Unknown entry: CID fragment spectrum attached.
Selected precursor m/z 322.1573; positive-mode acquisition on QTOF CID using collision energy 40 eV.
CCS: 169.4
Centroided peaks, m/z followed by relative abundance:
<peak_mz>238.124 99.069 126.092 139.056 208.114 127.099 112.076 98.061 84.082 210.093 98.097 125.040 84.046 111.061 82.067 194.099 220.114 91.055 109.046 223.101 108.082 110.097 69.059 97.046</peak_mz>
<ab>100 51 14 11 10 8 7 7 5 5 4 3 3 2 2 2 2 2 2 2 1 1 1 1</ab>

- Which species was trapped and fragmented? [M+H]+
- Neutral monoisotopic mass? 321.1489
- What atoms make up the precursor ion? C16H21FN3O3+
- Peak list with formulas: 238.124 C13H17FNO2+; 208.114 C12H15FNO+; 139.056 C8H8FO+; 126.092 C7H12NO+; 99.069 C5H9NO+
- Identify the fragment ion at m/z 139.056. C8H8FO+
- Single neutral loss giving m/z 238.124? C3H4N2O
- Which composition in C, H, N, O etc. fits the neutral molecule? C16H20FN3O3
- Number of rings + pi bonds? 8
- Which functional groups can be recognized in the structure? tertiary amine; benzene ring; morpholine; aryl fluoride
- Suggested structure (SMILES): O1CCN(CCOc2ccccc2F)C(c2nc(C)no2)C1C
